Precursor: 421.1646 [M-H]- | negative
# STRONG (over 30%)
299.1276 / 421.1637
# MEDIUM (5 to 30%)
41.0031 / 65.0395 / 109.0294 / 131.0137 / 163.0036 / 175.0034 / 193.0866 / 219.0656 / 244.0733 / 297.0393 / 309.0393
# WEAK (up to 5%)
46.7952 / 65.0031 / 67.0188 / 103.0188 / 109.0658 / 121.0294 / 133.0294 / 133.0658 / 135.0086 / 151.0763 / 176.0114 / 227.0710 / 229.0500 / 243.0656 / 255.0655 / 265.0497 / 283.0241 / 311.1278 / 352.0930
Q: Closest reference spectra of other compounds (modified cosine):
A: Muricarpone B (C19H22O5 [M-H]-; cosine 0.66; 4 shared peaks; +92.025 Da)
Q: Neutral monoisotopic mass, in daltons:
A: 422.1729
Q: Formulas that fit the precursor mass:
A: C17H31Cl2F3N2O2 (+1.0 ppm), C13H33Cl2N6O3P (-2.4 ppm), C25H26O6 (-2.5 ppm), C14H31FN2O9S (-3.7 ppm); 88 CHNOPSFCl formulas within 5 ppm
Q: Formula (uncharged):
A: C25H26O6
Q: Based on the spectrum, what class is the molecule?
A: Flavonoids / Flavones
Q: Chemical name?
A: Mulberrin
Q: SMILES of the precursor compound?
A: CC(C)=CCc1c(-c2ccc(O)cc2O)oc2c(CC=C(C)C)c(O)cc(O)c2c1=O
Q: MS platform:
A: Orbitrap ID-X, MSn scans merged into one pseudo-MS2
Q: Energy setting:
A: merged NCE 20/40/45/60
